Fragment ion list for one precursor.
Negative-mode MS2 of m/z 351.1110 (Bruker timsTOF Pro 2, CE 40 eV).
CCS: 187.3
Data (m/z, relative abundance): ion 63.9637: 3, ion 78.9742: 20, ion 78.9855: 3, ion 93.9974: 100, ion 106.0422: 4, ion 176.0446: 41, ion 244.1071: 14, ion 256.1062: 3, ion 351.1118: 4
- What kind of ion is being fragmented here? [M-H]-
- Elemental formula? C13H19F3N4O2S
- Name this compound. N-({1-[4-methyl-6-(trifluoromethyl)pyrimidin-2-yl]piperidin-4-yl}methyl)methanesulfonamide
- Structure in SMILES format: Cc1cc(C(F)(F)F)nc(N2CCC(CNS(C)(=O)=O)CC2)n1
